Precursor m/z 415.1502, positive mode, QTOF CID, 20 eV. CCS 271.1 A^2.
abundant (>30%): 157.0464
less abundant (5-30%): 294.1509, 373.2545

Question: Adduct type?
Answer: [M+NH4]+
Question: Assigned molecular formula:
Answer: C19H21F2NO4S
Question: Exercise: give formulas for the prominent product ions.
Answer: 157.0464 C8H7F2O+
Question: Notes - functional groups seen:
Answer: sulfonamide, benzene ring
Question: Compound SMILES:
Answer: CN(Cc1ccc(OC(F)F)cc1)S(=O)(=O)CCc1ccc2c(c1)CCO2
